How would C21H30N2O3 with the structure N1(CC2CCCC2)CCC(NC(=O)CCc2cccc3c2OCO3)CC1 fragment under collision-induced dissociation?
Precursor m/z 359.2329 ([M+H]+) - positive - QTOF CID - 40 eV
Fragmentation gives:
83.0861 26
84.0814 104
98.0969 302
135.0448 172
149.0607 52
164.1442 39
166.1597 999
183.1862 31
260.1286 152
359.2335 264
